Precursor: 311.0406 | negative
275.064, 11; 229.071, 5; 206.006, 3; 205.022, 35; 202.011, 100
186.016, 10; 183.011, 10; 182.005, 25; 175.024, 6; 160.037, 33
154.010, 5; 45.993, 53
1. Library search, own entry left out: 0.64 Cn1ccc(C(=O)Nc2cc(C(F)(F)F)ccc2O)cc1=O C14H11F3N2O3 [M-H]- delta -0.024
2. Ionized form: [M+Cl]-
3. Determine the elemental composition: C11H11F3N2O3
4. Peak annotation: 275.064 C11H10F3N2O3-; 160.037 C7H5F3N-; 45.993 NO2-
5. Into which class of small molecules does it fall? Trifluoromethylbenzenes
6. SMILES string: CC(C)C(=O)Nc1ccc([N+](=O)[O-])c(C(F)(F)F)c1
7. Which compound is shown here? flutamide
8. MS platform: Orbitrap ID-X
9. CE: 60% (normalized)
